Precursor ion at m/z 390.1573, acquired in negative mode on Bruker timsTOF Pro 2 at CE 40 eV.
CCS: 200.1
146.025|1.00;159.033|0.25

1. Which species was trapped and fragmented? [M-H]-
2. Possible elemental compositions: C21H21N5O3 (+0.3 ppm), C14H31Cl2N3O5 (+1.3 ppm), C14H27ClN7O2P (-1.7 ppm), C10H23F2N7O7 (+4.8 ppm); 99 CHNOPSFCl formulas within 10 ppm
3. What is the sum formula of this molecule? C21H21N5O3
4. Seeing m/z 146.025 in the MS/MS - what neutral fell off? C13H16N4O
5. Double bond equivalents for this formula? 14
6. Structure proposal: Cc1nn(C)c2ncc(NC(=O)C(C(C)C)N3C(=O)c4ccccc4C3=O)cc12
